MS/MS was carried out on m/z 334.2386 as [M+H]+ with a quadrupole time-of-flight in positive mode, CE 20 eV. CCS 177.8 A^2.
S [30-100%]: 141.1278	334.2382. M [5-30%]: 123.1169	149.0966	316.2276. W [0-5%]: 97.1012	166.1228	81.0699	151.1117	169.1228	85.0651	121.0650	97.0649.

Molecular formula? C20H31NO3. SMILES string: COc1cccc(CC(C)NC(=O)C(C)(C)CC2CCOCC2)c1. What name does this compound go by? N-[1-(3-methoxyphenyl)propan-2-yl]-2,2-dimethyl-3-(oxan-4-yl)propanamide.
